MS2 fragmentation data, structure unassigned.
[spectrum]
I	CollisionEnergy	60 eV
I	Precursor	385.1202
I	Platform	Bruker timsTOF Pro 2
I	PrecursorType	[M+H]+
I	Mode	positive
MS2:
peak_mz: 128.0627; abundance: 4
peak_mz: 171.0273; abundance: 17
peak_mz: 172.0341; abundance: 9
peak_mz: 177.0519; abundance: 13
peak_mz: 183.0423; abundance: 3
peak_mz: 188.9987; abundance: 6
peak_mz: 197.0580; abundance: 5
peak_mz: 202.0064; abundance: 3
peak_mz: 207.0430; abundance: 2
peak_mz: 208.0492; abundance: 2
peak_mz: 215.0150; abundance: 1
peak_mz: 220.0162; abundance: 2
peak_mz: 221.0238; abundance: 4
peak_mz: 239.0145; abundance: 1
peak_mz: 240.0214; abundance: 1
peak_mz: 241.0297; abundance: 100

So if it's [M+H]+, the molecule itself is 385.1202 - 1.0073 = 384.1129 Da.
formula_candidates=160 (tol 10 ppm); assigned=C18H19F3N2O2S; error=+2.6 ppm; rdbe=9
Subformula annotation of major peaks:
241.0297 C12H8F3S+, loss of C6H12N2O2
172.0341 C11H8S+, loss of C7H12F3N2O2
Substructure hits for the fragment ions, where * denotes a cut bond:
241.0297 *Cc1ccc(-c2ccc(C(F)(F)F)cc2)s1
172.0341 *Cc1ccc(-c2ccc(*)cc2)s1
Result: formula C18H19F3N2O2S, SMILES CNC(=O)C1CN(Cc2ccc(-c3ccc(C(F)(F)F)cc3)s2)CCO1
